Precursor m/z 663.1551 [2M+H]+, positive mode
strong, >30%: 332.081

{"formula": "C14H13N5O3S", "precursor_ion": "C28H27N10O6S2+", "fragments": "332.081 C14H14N5O3S+", "instrument": "Bruker timsTOF Pro 2", "collision_energy": "20 eV", "ccs": "228.1"}
